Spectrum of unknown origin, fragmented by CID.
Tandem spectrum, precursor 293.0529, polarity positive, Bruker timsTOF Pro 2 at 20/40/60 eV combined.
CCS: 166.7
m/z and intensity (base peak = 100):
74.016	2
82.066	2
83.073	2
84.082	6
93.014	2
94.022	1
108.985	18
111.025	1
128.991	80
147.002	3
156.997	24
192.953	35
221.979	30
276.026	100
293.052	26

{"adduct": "[M+H]+", "formula": "C11H14ClFN2O2S", "smiles": "c1c(S(=O)(=O)N2CCCC2CN)ccc(F)c1Cl"}
